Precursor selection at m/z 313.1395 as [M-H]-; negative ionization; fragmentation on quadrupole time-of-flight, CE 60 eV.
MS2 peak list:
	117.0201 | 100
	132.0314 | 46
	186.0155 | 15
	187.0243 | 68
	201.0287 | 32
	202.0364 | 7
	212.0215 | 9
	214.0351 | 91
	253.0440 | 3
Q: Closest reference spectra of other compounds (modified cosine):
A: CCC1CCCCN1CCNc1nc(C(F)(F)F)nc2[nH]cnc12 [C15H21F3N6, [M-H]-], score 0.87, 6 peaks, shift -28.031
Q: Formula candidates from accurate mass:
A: C13H17F3N6 (+0.3 ppm), C23H19F (-1.0 ppm), C13H25F2O4P (+2.9 ppm), C20H20F2O (-4.6 ppm); 39 CHNOPSFCl formulas within 10 ppm
Q: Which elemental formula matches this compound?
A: C13H17F3N6
Q: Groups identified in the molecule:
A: tertiary amine; piperidine; imidazole; pyrimidine; trifluoromethyl
Q: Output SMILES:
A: FC(F)(F)c1nc(NCCN2CCCCC2)c2nc[nH]c2n1
